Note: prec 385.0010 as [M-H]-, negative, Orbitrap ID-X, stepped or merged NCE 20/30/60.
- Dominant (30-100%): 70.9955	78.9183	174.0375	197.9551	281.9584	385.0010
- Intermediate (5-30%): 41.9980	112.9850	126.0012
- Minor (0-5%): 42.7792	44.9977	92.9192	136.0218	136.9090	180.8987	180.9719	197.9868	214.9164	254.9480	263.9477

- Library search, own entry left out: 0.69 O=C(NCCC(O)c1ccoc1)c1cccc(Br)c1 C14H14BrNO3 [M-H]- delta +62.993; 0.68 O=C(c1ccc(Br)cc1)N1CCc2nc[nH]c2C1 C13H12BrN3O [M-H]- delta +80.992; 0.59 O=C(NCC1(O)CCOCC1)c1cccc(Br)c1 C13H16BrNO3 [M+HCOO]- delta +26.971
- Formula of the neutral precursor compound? C18H15BrN2OS
- Signature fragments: 78.9183 = bromide; 41.9980 = cyanate
- Canonical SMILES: Cc1nc(-c2ccccc2)sc1CNC(=O)c1cccc(Br)c1
